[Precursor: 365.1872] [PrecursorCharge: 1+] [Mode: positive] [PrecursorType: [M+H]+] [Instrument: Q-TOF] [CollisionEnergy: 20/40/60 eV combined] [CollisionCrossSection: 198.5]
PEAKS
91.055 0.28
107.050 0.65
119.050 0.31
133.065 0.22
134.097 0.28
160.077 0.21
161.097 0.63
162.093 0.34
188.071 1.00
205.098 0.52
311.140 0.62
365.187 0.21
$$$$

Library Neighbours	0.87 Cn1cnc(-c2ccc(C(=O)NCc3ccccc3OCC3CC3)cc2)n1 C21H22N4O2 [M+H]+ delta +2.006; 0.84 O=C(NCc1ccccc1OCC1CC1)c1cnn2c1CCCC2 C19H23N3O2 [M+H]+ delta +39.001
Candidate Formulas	C22H24N2O3 (+3.4 ppm), C14H29ClN6OS (-3.5 ppm), C15H21FN8O2 (+7.6 ppm), C15H29N2O6P (+9.9 ppm); 58 CHNOPSFCl formulas within 10 ppm
Formula	C22H24N2O3
Precursor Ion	C22H25N2O3+
Groups	amide; lactam; benzene ring
Smiles	CC1(C)C(=O)Nc2cc(C(=O)NCc3ccccc3OCC3CC3)ccc21
